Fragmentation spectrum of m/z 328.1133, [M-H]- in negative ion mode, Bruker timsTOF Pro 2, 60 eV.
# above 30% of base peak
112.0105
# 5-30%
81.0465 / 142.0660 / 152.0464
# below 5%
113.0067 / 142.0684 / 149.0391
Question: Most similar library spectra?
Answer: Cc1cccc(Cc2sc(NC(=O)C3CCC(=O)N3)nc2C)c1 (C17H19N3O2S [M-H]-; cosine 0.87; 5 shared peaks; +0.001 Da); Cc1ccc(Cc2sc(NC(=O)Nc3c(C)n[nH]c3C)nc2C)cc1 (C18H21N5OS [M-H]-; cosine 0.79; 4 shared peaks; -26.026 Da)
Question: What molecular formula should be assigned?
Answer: C17H19N3O2S
Question: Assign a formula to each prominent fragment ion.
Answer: 112.0105 C4H4N2S-; 81.0465 C4H5N2-
Question: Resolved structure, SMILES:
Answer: Cc1ccc(Cc2sc(NC(=O)C3CCC(=O)N3)nc2C)cc1
